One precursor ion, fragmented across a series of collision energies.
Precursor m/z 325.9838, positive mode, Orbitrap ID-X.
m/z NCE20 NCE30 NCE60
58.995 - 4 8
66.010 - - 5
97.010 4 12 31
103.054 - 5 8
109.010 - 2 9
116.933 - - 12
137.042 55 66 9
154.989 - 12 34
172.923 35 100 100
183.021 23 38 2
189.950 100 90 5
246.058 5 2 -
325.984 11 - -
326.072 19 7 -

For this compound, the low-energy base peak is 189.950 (C5H5BrNO2+) and the high-energy base peak is 172.923 (C5H2BrO2+).
{"adduct": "[M+H]+", "fragments": "189.950 C5H5BrNO2+; 172.923 C5H2BrO2+; 137.042 C8H9S+; 116.933 C3H2Br+; 97.010 C5H5S+", "formula": "C13H12BrNO2S", "smiles": "c1cc(C2(CNC(=O)c3ccc(Br)o3)CC2)cs1"}
